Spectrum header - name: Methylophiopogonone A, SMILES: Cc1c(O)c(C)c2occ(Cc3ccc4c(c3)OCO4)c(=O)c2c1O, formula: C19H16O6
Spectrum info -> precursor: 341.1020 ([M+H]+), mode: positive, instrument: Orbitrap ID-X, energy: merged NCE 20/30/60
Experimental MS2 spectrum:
Low abundance (below 5%) at m/z 83.0124 135.0437 [C8H7O2+] 135.0800 163.0750 [C10H11O2+] 165.0544 [C9H9O3+] 179.0336 237.0758.
Less abundant (5-30%) at m/z 191.0699 [C11H11O3+] 341.1016 [C19H17O6+].
Abundant (above 30% of base peak) at m/z 219.0651 [C12H11O4+].
